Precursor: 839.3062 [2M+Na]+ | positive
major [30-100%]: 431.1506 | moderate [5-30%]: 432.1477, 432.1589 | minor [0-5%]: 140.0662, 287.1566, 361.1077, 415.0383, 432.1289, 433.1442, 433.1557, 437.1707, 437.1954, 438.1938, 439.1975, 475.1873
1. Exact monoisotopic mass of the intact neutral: 408.1598
2. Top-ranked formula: C22H21FN4O3
3. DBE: 14
4. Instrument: Bruker timsTOF Pro 2
5. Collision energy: stepped 20/40/60 eV
6. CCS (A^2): 281.2
